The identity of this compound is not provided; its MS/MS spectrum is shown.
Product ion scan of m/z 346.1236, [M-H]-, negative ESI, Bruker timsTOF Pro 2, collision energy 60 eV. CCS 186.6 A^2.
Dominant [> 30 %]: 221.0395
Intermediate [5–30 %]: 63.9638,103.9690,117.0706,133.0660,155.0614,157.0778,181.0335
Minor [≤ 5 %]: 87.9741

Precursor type [M-H]-; M(neutral) = 346.1236 + 1.0073 = 347.1309 Da.
Candidate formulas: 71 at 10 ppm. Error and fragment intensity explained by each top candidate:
C17H21N3O3S +1.5 ppm, 100%
C14H22FN3O4S -1.8 ppm, 97%
C16H26ClNO3S -3.8 ppm, 100%
C11H22N7O2PS +4.5 ppm, 100%
Coverage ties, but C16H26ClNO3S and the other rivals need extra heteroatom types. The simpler C17H21N3O3S is right (+1.5 ppm; RDBE 9).
Product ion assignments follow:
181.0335 C9H9O2S-, loss of C8H11N3O
117.0706 C9H9-, loss of C8H11N3O3S
63.9638 O2S-, loss of C17H20N3O
Here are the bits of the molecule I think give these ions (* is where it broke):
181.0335 *S(=O)(=O)c1ccc2c(c1)CCC2
117.0706 *c1ccc2c(c1)CCC2
The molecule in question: N-[5-(cyclopentylmethyl)-1,3,4-oxadiazol-2-yl]-2,3-dihydro-1H-indene-5-sulfonamide (C17H21N3O3S), SMILES O=S(=O)(Nc1nnc(CC2CCCC2)o1)c1ccc2c(c1)CCC2.
